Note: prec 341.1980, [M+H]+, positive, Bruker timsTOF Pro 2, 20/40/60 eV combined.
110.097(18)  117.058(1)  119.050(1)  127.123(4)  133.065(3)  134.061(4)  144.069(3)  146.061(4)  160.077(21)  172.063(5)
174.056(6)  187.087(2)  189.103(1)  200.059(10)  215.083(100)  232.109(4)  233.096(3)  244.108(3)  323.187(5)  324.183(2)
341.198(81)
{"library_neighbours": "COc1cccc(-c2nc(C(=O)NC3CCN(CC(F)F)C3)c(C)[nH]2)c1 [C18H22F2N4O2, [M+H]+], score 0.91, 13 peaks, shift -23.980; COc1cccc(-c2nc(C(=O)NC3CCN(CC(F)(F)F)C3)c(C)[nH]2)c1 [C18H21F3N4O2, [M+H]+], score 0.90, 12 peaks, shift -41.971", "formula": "C19H24N4O2", "smiles": "COc1cccc(-c2nc(C(=O)NC3CC34CCNCC4)c(C)[nH]2)c1"}
